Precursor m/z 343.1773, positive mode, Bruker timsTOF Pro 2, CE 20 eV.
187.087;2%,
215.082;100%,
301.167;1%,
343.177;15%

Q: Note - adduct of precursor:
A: [M+H]+
Q: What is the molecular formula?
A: C18H22N4O3
Q: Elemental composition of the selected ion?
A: C18H23N4O3+
Q: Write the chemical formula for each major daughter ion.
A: 215.082 C12H11N2O2+
Q: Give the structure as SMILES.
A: CC(=O)N1CCN(C(=O)CCCc2nnc(-c3ccccc3)o2)CC1
